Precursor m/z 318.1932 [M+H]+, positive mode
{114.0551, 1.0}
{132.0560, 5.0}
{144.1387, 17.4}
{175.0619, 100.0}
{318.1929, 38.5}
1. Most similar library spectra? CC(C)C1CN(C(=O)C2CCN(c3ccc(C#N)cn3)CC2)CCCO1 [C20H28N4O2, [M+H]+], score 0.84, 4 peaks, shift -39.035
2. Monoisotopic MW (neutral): 317.1852
3. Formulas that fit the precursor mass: C16H23N5O2 (+2.4 ppm), C15H28ClN3O2 (-3.4 ppm), C13H24F5N3 (-9.8 ppm); 15 CHNOPSFCl formulas within 10 ppm
4. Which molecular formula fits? C16H23N5O2
5. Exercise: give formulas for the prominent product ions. 175.0619 C8H7N4O+; 144.1387 C8H18NO+; 132.0560 C7H6N3+
6. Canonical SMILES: CC(C)CC1COCCN1C(=O)NCc1nnc2ccccn12
7. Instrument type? Bruker timsTOF Pro 2
8. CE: 20 eV
9. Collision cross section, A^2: 178.9
